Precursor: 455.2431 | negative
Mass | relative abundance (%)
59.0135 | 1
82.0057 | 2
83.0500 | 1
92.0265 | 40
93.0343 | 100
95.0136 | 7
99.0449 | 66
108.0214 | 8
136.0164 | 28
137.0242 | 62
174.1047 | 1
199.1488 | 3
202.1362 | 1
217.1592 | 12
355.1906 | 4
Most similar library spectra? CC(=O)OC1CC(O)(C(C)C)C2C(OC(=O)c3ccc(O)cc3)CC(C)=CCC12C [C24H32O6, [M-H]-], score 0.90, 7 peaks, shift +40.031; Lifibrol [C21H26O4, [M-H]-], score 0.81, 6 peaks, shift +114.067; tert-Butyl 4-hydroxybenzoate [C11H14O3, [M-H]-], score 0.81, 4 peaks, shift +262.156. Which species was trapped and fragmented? [M-H]-. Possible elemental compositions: C27H36O6 (-1.8 ppm), C23H38ClFN4S (+3.1 ppm), C23H37F5OS (+4.1 ppm), C15H33F5N6O4 (+4.5 ppm), C19H34FN8O2P (-5.0 ppm); 59 CHNOPSFCl formulas within 5 ppm. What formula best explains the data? C27H36O6. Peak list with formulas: 217.1592 C15H21O-; 137.0242 C7H5O3-; 136.0164 C7H4O3-; 108.0214 C6H4O2-; 99.0449 C5H7O2-; 95.0136 C5H3O2-; 93.0343 C6H5O-; 92.0265 C6H4O-. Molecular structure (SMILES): CC=C(C)C(=O)OC1C=C(C)CC(OC(=O)c2ccc(O)cc2)C2C1(C)CCC2(O)C(C)C. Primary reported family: Apiaceae. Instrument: Orbitrap ID-X. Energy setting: NCE 60.
